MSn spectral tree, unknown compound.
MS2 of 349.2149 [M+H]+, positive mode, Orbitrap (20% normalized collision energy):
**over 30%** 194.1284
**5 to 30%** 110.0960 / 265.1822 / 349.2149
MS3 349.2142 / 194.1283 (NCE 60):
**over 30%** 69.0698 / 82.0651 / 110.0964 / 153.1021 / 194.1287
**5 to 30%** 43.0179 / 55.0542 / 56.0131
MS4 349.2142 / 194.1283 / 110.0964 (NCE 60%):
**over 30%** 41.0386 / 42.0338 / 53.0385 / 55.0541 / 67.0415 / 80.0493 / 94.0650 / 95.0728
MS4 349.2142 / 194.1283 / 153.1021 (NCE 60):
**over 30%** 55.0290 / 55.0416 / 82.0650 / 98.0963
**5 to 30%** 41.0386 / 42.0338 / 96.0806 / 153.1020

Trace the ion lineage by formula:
C17H26FN6O+, minus C7H10FN3 gives C10H16N3O+, minus C3H4N2O gives C7H12N+
C17H26FN6O+, minus C7H10FN3 gives C10H16N3O+, minus C2H3N gives C8H13N2O+
{"formula": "C17H25FN6O", "smiles": "n1cnc(CC)c(F)c1N(C)CC1CCN(Cc2noc(C)n2)CC1"}
